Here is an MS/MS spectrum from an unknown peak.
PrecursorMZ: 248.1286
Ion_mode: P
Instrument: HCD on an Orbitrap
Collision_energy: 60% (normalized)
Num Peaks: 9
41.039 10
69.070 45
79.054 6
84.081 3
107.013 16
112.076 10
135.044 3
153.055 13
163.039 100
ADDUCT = [M+H]+
FORMULA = C14H17NO3
SMILES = O=C(c1ccc2c(c1)OCCO2)N1CCCCC1
